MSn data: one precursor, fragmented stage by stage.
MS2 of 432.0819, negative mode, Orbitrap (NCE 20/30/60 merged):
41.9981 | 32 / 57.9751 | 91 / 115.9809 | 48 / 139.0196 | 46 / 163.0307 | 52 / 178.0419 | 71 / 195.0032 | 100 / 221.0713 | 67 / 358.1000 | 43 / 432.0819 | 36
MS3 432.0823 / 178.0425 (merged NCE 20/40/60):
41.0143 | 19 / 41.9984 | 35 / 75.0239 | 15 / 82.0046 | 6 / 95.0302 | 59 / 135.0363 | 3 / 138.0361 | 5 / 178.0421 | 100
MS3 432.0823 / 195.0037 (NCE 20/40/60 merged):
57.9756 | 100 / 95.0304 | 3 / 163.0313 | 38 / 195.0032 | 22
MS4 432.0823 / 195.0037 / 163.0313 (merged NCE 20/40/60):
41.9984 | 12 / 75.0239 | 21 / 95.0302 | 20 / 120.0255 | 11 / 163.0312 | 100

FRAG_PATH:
C23H15FN3O3S-, minus C15H11NO2 gives C8H4FN2OS-, minus S gives C8H4FN2O-
adduct	[M-H]-
formula	C23H16FN3O3S
smiles	O=C(CSc1nnc(-c2cccc(F)c2)o1)Nc1ccccc1C(=O)c1ccccc1
